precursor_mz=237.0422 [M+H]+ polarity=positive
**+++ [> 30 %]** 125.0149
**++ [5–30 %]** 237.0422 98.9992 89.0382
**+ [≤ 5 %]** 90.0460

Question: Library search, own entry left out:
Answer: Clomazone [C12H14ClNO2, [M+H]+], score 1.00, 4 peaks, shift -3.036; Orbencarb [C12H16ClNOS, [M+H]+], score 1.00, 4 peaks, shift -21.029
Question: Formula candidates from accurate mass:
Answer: C8H13Cl2F3 (+1.2 ppm), C11H9ClN2O2 (-1.4 ppm), C9H5FN4O3 (+1.5 ppm), C6H10Cl2N6 (+2.2 ppm), C7H7F3N4S (+2.4 ppm); 11 CHNOPSFCl formulas within 5 ppm
Question: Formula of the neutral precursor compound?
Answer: C11H9ClN2O2
Question: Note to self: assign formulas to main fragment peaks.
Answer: 125.0149 C7H6Cl+, 90.0460 C7H6+, 89.0382 C7H5+
Question: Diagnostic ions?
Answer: 125.0149 = chlorobenzyl
Question: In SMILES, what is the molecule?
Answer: O=C(O)c1cnn(Cc2cccc(Cl)c2)c1
Question: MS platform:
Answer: Orbitrap ID-X
Question: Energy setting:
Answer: NCE 15/20/60 merged
